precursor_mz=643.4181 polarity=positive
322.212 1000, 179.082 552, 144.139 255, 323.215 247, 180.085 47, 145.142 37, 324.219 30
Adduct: [2M+H]+
Formula: C17H27N3O3
Smiles: Cc1nc(C(C)C)[nH]c(=O)c1C(=O)N1CCC(OCC(C)C)C1
Instrument: Bruker timsTOF Pro 2
Collision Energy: stepped 20/40/60 eV
Ccs: 261.8
